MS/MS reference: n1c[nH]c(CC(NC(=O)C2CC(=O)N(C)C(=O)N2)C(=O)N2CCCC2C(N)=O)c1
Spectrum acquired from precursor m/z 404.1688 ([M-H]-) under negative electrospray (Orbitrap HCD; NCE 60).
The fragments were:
BEGIN PEAKS
* peak 41.9981 / 298
* peak 67.0296 / 208
* peak 81.0452 / 189
* peak 108.0561 / 703
* peak 113.0714 / 1000
* peak 136.0510 / 206
* peak 152.0820 / 327
* peak 167.0454 / 221
* peak 205.1085 / 121
END PEAKS
